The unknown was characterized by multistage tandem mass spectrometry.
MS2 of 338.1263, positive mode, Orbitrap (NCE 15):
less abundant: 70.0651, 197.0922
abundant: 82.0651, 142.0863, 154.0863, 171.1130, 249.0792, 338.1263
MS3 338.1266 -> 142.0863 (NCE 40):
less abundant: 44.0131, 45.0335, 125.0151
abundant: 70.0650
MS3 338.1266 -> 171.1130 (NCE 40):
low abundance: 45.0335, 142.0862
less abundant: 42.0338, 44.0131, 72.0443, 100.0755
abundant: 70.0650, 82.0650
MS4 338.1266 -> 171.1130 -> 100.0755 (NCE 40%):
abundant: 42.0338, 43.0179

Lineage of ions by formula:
C16H21ClN3O3+ -(C9H9ClN2O)-> C7H12NO2+
C16H21ClN3O3+ -(C8H6ClNO)-> C8H15N2O2+ -(C3H5NO)-> C5H10NO+
- Which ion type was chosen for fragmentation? [M+H]+
- Empirical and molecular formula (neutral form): C16H20ClN3O3
- Which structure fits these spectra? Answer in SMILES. CC1OC2(CCN(C(=O)NCc3ccccc3Cl)CC2)NC1=O
